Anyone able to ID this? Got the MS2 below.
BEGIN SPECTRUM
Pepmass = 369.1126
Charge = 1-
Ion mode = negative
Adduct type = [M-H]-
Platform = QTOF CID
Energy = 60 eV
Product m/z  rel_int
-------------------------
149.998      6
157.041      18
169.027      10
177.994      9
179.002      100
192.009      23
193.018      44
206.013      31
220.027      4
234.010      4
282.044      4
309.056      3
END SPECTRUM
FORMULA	C19H19ClN4O2
SMILES	c1(CN(CCC)C(=O)c2ccnc(C)c2)nc2cc(Cl)ccc2c(=O)[nH]1
